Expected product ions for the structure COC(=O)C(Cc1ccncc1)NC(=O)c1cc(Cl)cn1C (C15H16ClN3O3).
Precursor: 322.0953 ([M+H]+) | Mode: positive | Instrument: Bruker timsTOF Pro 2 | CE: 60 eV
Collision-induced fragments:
mass=78.034, height=3 / mass=79.042, height=3 / mass=104.050, height=100 / mass=106.065, height=9 / mass=120.045, height=6 / mass=121.052, height=4 / mass=136.076, height=4 / mass=164.071, height=18
CCS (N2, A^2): 180.2
